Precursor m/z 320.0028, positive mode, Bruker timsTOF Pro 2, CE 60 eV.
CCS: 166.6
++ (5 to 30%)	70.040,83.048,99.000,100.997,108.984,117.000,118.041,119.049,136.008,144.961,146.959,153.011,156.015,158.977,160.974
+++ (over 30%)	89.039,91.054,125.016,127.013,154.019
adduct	[M+H]+
candidate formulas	C8H14ClNO6S2 (+1.3 ppm), C11H11Cl2N3O2S (+1.9 ppm), C12H8F3NO2S2 (+2.1 ppm), C9H2ClN9O3 (-4.4 ppm), C10H5F3N3O4P (-4.6 ppm); 73 CHNOPSFCl formulas within 10 ppm
formula	C11H11Cl2N3O2S
diagnostic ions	125.016 = chlorobenzyl
rdbe	7
smiles	CS(=O)c1nncn1CCOc1cc(Cl)cc(Cl)c1
